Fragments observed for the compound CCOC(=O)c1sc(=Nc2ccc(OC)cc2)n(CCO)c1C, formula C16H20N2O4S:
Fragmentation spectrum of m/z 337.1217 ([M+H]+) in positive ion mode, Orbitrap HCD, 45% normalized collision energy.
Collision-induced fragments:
strong (above 30% of base peak) | 265.064 [C12H13N2O3S+], 309.090 [C14H17N2O4S+]
medium (5-30%) | 130.032, 132.048, 142.050, 176.038, 247.054 [C12H11N2O2S+], 250.040, 264.056 [C12H12N2O3S+], 337.122 [C16H21N2O4S+]
weak (below 5%) | 157.007, 291.080 [C14H15N2O3S+]
